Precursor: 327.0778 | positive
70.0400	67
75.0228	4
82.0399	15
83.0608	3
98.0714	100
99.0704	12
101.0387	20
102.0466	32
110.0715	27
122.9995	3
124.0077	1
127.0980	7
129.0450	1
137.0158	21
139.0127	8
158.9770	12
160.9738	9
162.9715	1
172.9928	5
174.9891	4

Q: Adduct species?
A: [M+H]+
Q: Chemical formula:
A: C14H16Cl2N4O
Q: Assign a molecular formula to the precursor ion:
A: C14H17Cl2N4O+
Q: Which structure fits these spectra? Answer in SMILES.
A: CCn1cnnc1CNC(=O)CCc1cccc(Cl)c1Cl
Q: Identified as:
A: 3-(2,3-dichlorophenyl)-N-[(4-ethyl-4H-1,2,4-triazol-3-yl)methyl]propanamide
Q: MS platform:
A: Bruker timsTOF Pro 2
Q: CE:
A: 60 eV
Q: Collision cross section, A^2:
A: 162.9
